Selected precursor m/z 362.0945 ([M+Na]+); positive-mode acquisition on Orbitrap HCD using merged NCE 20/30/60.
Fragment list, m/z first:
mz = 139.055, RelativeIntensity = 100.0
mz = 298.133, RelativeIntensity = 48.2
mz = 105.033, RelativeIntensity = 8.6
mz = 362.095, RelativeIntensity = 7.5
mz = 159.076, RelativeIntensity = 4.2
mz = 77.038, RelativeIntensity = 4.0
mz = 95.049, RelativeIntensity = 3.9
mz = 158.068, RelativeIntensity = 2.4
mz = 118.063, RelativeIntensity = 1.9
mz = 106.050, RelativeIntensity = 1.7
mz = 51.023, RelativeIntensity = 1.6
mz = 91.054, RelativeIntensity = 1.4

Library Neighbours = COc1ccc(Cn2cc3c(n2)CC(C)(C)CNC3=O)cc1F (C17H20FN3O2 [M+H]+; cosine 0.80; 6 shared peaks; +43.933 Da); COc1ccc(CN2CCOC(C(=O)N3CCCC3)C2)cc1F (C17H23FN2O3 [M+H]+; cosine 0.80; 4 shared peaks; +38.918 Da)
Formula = C15H18FN3O3S
Smiles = COc1ccc(CS(=O)(=O)c2nnc3n2CCCCC3)cc1F
